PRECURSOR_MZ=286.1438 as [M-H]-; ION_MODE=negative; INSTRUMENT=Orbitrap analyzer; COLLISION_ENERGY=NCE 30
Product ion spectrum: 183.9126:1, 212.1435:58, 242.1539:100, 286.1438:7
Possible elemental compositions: C11H22N5O2P (-0.1 ppm), C12H21F4NO2 (+0.8 ppm), C17H21NO3 (-3.7 ppm), C15H20F3NO (+4.8 ppm); 10 CHNOPSFCl formulas within 5 ppm
Write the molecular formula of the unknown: C17H21NO3
For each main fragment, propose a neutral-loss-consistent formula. 242.1539 C16H20NO-; 212.1435 C15H18N-
Compound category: Indolyl carboxylic acids and derivatives
Top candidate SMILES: CCc1cccc2c3c([nH]c12)C(CC)(CC(=O)O)OCC3
Molecule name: etodolac
